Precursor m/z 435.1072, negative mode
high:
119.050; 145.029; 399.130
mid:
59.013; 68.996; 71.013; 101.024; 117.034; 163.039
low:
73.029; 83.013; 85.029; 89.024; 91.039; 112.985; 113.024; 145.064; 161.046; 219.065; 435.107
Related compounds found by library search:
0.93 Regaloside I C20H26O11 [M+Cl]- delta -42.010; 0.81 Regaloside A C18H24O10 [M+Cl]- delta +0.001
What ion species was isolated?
[M+Cl]-
Which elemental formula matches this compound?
C18H24O10
Write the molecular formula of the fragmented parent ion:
C18H24ClO10-
Neutral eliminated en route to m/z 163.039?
C9H17ClO7
State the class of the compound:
Glycerolipids
Compound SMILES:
O=C(C=Cc1ccc(O)cc1)OC(CO)COC1OC(CO)C(O)C(O)C1O
What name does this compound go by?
Regaloside H
Best-documented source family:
Liliaceae
MS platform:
Orbitrap ID-X, MSn scans merged into one pseudo-MS2
Collision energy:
merged NCE 15/20/40/60
